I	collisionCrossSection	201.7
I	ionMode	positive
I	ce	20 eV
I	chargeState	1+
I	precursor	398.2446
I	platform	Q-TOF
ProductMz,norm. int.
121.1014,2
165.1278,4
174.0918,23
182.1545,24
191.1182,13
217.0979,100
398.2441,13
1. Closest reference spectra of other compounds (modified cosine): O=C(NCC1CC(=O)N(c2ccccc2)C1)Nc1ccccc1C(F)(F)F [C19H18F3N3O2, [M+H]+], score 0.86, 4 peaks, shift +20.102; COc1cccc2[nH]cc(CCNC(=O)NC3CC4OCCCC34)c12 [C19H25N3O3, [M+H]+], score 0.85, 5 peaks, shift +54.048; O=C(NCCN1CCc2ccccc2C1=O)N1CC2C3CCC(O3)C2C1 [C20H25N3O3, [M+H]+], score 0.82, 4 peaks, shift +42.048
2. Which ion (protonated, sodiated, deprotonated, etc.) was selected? [M+H]+
3. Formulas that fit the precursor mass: C17H37Cl2N5O (-0.5 ppm), C23H31N3O3 (+2.0 ppm), C18H32ClN7O (+4.1 ppm), C17H32N7O2P (+4.6 ppm); 49 CHNOPSFCl formulas within 10 ppm
4. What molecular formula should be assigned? C23H31N3O3
5. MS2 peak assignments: 217.0979 C12H13N2O2+, 191.1182 C11H15N2O+, 182.1545 C11H20NO+, 174.0918 C11H12NO+, 165.1278 C11H17O+
6. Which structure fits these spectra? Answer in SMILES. O=C1c2ccccc2CCN1CCNC(=O)N1CC2(CCC2)C1C1CCOCC1
